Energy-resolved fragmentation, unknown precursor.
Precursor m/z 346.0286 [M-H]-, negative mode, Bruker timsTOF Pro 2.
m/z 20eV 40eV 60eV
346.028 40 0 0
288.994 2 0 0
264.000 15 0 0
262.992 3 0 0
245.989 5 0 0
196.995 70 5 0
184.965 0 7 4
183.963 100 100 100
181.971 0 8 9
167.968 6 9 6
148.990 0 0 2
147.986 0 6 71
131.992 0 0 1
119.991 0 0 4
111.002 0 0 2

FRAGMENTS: 264.000 C11H7ClN3OS-, 183.963 C7H3ClNOS-, 147.986 C7H2NOS-
FORMULA: C13H10ClN7OS
SMILES: Cn1nnnc1Sc1ccc(Cl)cc1NC(=O)c1cnccn1
NAME: N-{5-chloro-2-[(1-methyl-1H-1,2,3,4-tetrazol-5-yl)sulfanyl]phenyl}pyrazine-2-carboxamide
